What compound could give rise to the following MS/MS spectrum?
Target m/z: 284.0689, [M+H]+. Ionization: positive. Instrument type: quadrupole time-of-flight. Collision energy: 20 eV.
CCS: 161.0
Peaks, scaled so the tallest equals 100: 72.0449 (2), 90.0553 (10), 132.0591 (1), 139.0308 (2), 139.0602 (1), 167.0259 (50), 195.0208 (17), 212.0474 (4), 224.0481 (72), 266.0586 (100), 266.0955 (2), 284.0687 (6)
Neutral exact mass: 283.0611
Peak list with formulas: 266.0586 C13H13ClNO3+, 224.0481 C11H11ClNO2+, 212.0474 C10H11ClNO2+, 195.0208 C10H8ClO2+, 167.0259 C9H8ClO+, 90.0553 C3H8NO2+
Can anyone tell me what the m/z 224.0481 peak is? C11H11ClNO2+
What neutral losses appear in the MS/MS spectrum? H2O (water) to 266.0586, C2H4O2 (acetic acid) to 224.0481
Q: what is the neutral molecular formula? C13H14ClNO4
Connectivity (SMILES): O=C(O)CCNC(=O)C1COc2ccc(Cl)cc2C1
